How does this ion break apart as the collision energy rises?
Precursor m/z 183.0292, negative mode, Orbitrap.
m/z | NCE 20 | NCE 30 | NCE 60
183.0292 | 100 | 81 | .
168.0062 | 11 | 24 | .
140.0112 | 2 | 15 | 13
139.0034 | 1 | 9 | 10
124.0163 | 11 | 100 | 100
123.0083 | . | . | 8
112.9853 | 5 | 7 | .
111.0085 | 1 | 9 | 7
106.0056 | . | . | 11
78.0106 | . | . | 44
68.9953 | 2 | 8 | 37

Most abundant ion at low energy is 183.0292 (C8H7O5-); at high energy it is 124.0163 (C6H4O3-).
ADDUCT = [M-H]-
FRAGMENTS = 168.0062 C7H4O5-, 140.0112 C6H4O4-, 139.0034 C6H3O4-, 124.0163 C6H4O3-, 106.0056 C6H2O2-, 78.0106 C5H2O-
FORMULA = C8H8O5
NP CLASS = Shikimates and Phenylpropanoids / Phenolic acids (C6-C1) / Simple phenolic acids
SMILES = COC(=O)c1cc(O)c(O)c(O)c1
NAME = Methyl gallate
